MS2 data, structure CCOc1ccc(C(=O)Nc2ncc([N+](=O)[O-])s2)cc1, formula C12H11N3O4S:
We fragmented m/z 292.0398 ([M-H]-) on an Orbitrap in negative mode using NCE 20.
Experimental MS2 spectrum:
ProductMz, RA, annotation
245.0382, 100, C12H9N2O2S-
292.0388, 56, C12H10N3O4S-
262.0408, 15, C12H10N2O3S-
57.9755, 9, 
112.9815, 9, C3HN2OS-
95.9790, 3, C3N2S-
189.0668, 2, 
